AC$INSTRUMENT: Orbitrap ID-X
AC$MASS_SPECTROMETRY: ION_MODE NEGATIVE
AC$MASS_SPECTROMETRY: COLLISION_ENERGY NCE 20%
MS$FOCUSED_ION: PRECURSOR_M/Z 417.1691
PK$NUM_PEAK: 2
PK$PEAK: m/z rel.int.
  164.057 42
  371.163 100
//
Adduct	[M+HCOO]-
Neutral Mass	372.1710
Formula	C18H21FN6O2
Fragments	371.163 C18H20FN6O2-, 164.057 C6H6N5O-
Smiles	Cn1ncc2c(=O)[nH]c(NCC(c3ccc(F)cc3)N3CCOCC3)nc21
